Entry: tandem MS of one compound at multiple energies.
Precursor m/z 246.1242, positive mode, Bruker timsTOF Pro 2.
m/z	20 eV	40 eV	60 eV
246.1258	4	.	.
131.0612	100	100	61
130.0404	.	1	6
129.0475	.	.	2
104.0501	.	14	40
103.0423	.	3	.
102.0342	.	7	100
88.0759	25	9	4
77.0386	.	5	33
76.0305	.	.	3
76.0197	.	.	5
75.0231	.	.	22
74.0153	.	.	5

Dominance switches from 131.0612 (C8H7N2+) to 102.0342 (C7H4N+) across the collision energy range.
ADDUCT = [M+H]+
FORMULA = C13H15N3O2
SMILES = N#Cc1cccc(NCC(=O)N2CCOCC2)c1
